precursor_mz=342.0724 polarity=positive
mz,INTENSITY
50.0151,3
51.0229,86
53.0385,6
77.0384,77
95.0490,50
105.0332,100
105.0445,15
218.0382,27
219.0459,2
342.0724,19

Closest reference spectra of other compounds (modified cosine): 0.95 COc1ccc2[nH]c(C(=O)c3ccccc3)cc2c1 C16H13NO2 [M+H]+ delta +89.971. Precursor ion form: [M+H]+. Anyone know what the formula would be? C17H15N3OS2. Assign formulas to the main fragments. 218.0382 C10H8N3OS+, 105.0332 C7H5O+, 77.0384 C6H5+. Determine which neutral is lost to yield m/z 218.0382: C7H8S. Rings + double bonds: 12. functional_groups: amide; thioether; benzene ring. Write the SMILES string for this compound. Cc1ccc(SCc2nnc(NC(=O)c3ccccc3)s2)cc1. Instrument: Orbitrap ID-X, MSn scans merged into one pseudo-MS2. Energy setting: NCE 20/30/40/60 merged.
